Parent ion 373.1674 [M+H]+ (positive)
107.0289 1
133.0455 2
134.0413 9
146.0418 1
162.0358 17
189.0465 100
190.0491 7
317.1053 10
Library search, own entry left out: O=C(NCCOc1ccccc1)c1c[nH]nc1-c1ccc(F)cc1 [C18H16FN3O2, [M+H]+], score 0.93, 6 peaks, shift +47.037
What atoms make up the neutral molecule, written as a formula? C19H21FN4O3
What's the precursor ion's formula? C19H22FN4O3+
Fragment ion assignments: 317.1053 C15H14FN4O3+, 189.0465 C10H6FN2O+
Notes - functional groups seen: amide; benzene ring; pyrazole; aryl fluoride
Structural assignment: CC(C)(C)OCc1cc(CNC(=O)c2c[nH]nc2-c2ccc(F)cc2)no1
Instrument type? Bruker timsTOF Pro 2
Collision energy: 20/40/60 eV combined
CCS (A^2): 271.3
